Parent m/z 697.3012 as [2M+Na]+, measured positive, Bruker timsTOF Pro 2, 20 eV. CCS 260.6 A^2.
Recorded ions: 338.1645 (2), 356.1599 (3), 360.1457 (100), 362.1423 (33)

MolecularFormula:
C17H24ClN3O2
